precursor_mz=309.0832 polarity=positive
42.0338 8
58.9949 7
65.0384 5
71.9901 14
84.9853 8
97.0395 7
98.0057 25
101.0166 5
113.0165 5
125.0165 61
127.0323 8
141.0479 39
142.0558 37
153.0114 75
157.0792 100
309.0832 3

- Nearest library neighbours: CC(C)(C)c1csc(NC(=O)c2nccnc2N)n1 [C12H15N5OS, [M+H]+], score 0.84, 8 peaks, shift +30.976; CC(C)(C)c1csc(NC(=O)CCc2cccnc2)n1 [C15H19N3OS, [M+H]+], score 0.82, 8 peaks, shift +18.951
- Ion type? [M+H]+
- Formula: C13H16N4OS2
- Write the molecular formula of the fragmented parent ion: C13H17N4OS2+
- Write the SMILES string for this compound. CC(C)(C)c1csc(NC(=O)CSc2ncccn2)n1
- Compound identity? N-(4-tert-butyl-1,3-thiazol-2-yl)-2-(2-pyrimidinylsulfanyl)acetamide
- Which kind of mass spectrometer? Orbitrap ID-X, MSn scans merged into one pseudo-MS2
- Energy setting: NCE 15/20/40/60 merged
